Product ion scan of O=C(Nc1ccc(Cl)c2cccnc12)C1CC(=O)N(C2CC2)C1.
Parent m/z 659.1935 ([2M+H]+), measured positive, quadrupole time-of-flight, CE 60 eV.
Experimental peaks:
mz_array: [70.0659, 96.0817, 124.0762, 134.0611, 152.0703, 179.0373, 215.0371, 233.0483, 261.0425, 312.0903, 330.1009]
intensity_array: [4, 4, 9, 3, 7, 17, 11, 25, 100, 26, 17]
assignment: ["C4H8N+", "C6H10N+", "C7H10NO+", "C8H8NO+", "C8H10NO2+", "C9H8ClN2+", "C12H8ClN2+", "C12H10ClN2O+", "C13H10ClN2O2+", "C17H15ClN3O+", "C17H17ClN3O2+"]
